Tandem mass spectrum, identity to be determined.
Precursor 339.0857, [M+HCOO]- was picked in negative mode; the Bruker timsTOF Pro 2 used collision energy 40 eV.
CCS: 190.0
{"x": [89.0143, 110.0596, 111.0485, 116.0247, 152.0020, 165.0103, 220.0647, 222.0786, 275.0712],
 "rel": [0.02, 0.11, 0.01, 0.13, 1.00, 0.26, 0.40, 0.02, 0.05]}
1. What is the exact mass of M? 294.0884
2. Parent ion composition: C14H16ClN4O4-
3. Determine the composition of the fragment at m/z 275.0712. C13H12ClN4O-
4. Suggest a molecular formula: C13H15ClN4O2
5. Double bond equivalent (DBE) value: 8
6. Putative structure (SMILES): N#Cc1cnc(N2CCC(C(O)C(N)=O)CC2)c(Cl)c1
